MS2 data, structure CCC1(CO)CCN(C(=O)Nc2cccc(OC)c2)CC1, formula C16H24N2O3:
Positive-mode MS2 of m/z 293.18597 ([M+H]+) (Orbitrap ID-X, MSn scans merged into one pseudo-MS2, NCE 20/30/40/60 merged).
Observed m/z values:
# Dominant (over 30%)
126.12752,144.13810
# Intermediate (5 to 30%)
55.05415,56.04940,84.08063,170.11745,190.12254,293.18631
